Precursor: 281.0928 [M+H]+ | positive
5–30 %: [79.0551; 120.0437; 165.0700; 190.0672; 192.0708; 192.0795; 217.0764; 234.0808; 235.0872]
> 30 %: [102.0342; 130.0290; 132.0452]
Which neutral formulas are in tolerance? C7H14FN6O3P (+2.2 ppm), C16H12N2O3 (+2.6 ppm), C10H14F2N2O5 (-5.5 ppm), C14H9FN6 (-6.2 ppm); 36 CHNOPSFCl formulas within 10 ppm
Q: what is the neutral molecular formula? C16H12N2O3
State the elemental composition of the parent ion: C16H13N2O3+
Q: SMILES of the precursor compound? O=C(O)Cc1cccc(NC(=O)c2cccc(C#N)c2)c1
Best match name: 2-[3-(3-cyanobenzamido)phenyl]acetic acid
MS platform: Bruker timsTOF Pro 2
Energy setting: 40 eV
CCS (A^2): 229.5
